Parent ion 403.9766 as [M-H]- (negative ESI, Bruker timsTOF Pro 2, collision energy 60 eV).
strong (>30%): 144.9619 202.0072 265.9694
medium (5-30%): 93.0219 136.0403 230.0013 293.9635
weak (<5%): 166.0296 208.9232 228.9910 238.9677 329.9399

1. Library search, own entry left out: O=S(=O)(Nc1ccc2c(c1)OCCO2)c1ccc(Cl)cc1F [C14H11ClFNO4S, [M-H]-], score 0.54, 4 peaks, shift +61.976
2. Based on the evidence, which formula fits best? C15H13Cl2NO6S
3. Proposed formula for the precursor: C15H12Cl2NO6S-
4. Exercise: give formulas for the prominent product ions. 329.9399 C12H6Cl2NO4S-; 208.9232 C6H3Cl2O2S-; 144.9619 C6H3Cl2-; 136.0403 C7H6NO2-
5. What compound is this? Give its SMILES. COc1cc(C(=O)O)cc(NS(=O)(=O)c2cc(Cl)ccc2Cl)c1OC
6. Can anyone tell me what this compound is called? 3-(2,5-dichlorobenzenesulfonamido)-4,5-dimethoxybenzoic acid
